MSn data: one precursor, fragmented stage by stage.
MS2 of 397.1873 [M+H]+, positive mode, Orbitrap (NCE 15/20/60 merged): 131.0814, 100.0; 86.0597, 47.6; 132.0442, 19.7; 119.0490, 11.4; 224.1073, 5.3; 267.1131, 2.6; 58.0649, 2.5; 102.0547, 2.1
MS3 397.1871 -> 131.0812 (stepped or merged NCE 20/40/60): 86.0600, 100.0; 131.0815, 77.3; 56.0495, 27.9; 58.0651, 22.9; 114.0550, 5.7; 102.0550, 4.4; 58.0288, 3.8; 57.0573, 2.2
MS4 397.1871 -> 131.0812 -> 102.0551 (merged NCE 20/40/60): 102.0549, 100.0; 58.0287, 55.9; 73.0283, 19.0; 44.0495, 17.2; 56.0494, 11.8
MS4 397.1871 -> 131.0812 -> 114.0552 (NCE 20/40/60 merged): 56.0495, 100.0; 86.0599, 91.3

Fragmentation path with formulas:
C21H25N4O4+ -(C16H14N2O2)-> C5H11N2O2+ -(CH3N)-> C4H8NO2+
C21H25N4O4+ -(C16H14N2O2)-> C5H11N2O2+ -(H3N)-> C5H8NO2+
- Formula: C21H24N4O4
- Which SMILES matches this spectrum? Cc1ccc(C(=O)Nc2cccc(CNC(=O)N3CCOC(C(N)=O)C3)c2)cc1
